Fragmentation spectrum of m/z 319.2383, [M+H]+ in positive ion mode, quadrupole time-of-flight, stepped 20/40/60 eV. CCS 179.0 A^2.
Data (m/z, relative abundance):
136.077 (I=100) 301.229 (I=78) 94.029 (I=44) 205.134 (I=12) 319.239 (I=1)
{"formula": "C19H30N2O2", "smiles": "CC(C)n1cccc1C(=O)N1CCCC1C1CCCCC1(C)O"}
